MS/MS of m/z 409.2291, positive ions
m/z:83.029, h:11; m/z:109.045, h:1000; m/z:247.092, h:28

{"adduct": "[M+H]+", "neutral_mass": "408.2213", "formula": "C25H29FN2O2", "smiles": "Fc1ccc(COc2ccc3ccccc3c2CNCCCN2CCOCC2)cc1", "instrument": "Orbitrap ID-X", "collision_energy": "60% (normalized)"}
